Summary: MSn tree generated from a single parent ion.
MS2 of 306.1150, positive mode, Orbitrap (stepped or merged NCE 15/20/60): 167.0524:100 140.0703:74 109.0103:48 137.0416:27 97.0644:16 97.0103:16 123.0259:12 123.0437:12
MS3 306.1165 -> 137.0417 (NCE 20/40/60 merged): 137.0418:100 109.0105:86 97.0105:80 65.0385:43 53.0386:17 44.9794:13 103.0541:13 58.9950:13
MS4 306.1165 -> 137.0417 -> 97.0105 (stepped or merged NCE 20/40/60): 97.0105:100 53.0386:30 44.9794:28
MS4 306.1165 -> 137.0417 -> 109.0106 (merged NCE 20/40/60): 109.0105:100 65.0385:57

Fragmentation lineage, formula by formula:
C16H20NO3S+ -(C8H11NO3)-> C8H9S+ -(C3H4)-> C5H5S+
C16H20NO3S+ -(C8H11NO3)-> C8H9S+ -(C2H4)-> C6H5S+
1. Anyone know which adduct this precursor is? [M+H]+
2. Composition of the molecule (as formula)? C16H19NO3S
3. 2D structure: Cc1cc(C(=O)NC2(c3cccs3)CCOCC2)c(C)o1
